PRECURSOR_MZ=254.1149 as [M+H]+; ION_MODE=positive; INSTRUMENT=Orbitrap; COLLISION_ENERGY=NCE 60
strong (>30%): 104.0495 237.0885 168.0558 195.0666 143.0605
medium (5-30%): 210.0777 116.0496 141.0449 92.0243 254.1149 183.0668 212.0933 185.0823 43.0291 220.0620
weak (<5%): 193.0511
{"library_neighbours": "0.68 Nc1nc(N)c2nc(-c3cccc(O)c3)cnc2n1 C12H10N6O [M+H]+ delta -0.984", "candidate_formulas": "C12H11N7 (+0.1 ppm), C8H16FN3O5 (+0.9 ppm), C9H20NO5P (-1.1 ppm), C9H20FN3S2 (-2.5 ppm), C11H21ClFNS (+3.5 ppm); 8 CHNOPSFCl formulas within 5 ppm", "formula": "C12H11N7", "fragments": "237.0885 C12H9N6+, 220.0620 C12H6N5+", "neutral_losses": "H3N (ammonia) to 237.0885", "groups": "benzene ring; pyrimidine", "smiles": "c1cccc(-c2nc3c(N)nc(N)nc3nc2N)c1", "name": "triamterene"}
